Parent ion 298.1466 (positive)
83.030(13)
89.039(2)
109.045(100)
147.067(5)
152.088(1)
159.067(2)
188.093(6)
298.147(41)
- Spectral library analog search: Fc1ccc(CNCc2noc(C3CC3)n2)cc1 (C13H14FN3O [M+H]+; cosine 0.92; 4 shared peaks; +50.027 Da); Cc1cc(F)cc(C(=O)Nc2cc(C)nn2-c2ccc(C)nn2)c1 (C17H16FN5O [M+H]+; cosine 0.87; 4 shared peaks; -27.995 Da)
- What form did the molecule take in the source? [M+H]+
- What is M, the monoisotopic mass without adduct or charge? 297.1390
- Possible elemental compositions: C10H24ClN5OS (+1.1 ppm), C13H25F2NS2 (-1.1 ppm), C16H16FN5 (+1.2 ppm), C15H21ClFN3 (-5.0 ppm), C12H25Cl2N3O (+6.2 ppm); 22 CHNOPSFCl formulas within 10 ppm
- Top-ranked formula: C16H16FN5
- Formula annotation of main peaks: 188.093 C9H10N5+, 147.067 C7H7N4+, 109.045 C7H6F+
- What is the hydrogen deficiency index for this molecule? 11
- Write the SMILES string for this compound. N#Cc1nccnc1N1CCN(Cc2cccc(F)c2)CC1
- Instrument: Bruker timsTOF Pro 2
- Collision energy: 20/40/60 eV combined
- CCS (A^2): 173.5
